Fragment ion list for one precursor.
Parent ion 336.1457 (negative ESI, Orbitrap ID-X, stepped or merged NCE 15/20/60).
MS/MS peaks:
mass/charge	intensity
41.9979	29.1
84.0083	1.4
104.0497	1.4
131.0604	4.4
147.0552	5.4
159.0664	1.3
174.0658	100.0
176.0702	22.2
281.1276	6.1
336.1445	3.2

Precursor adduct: [M-H]-
Monoisotopic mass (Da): 337.1539
Elemental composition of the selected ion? C18H18N5O2-
Which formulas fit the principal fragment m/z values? 41.9979 CNO-
Fragment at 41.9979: CNO-
Determine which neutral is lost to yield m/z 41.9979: C17H18N4O
Diagnostic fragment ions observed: 41.9979 = cyanate
What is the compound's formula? C18H19N5O2
Equivalents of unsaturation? 12
Notes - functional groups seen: amide; alcohol; benzene ring
Please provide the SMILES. n1nncn1C(C(=O)NC(CO)Cc1ccccc1)c1ccccc1
